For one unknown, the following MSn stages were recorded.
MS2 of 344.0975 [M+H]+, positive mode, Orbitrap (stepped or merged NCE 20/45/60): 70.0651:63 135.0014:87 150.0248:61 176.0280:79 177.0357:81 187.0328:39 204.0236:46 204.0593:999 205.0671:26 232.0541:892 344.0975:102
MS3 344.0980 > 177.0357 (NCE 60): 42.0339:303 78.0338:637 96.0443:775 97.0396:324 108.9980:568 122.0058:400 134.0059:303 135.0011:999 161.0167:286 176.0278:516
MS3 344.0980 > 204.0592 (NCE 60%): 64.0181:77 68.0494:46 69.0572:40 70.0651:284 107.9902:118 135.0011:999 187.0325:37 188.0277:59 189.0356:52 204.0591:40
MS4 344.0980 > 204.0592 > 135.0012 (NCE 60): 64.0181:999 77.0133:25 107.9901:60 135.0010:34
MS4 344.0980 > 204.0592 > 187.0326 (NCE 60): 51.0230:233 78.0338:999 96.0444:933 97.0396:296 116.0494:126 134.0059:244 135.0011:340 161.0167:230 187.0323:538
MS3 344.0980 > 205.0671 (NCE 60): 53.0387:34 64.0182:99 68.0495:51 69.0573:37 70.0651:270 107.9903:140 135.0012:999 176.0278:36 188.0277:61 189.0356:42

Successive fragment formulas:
C16H15FN5OS+ -(C8H8FN2O)-> C8H7N3S+
C16H15FN5OS+ -(C6H5FN2O)-> C10H10N3S+ -(C4H7N)-> C6H3N2S+
C16H15FN5OS+ -(C6H5FN2O)-> C10H10N3S+ -(H3N)-> C10H7N2S+
Molecular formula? C16H14FN5OS
In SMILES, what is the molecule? O=C(Nc1ccncc1F)C1CCCN1c1ncnc2sccc12
